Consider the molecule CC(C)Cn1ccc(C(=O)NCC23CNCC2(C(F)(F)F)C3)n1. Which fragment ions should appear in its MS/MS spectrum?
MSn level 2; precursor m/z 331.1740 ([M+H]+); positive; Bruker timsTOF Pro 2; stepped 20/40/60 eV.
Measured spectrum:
80.049 = 30; 94.065 = 78; 95.024 = 882; 97.045 = 42; 115.036 = 29; 124.056 = 26; 144.062 = 140; 151.087 = 999; 164.069 = 414; 168.114 = 152; 313.164 = 94; 331.175 = 954.
Ion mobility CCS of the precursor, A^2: 176.3
